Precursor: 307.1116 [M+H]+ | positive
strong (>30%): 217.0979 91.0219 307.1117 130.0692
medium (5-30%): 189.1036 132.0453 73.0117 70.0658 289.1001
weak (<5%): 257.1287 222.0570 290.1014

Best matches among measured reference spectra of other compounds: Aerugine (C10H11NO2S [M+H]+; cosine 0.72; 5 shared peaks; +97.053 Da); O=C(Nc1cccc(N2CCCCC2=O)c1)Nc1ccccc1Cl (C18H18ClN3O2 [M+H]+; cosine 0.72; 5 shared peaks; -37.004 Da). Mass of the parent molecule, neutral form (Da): 306.1038. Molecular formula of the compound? C15H18N2O3S. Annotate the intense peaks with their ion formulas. 217.0979 C12H13N2O2+, 130.0692 C6H12NS+, 91.0219 C3H7OS+. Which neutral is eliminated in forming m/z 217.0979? C3H6OS. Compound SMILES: c1cc(OCC(=O)N2CC(C)S(=O)C(C)C2)ccc1C#N. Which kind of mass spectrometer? Bruker timsTOF Pro 2. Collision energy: 20 eV. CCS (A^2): 176.3.
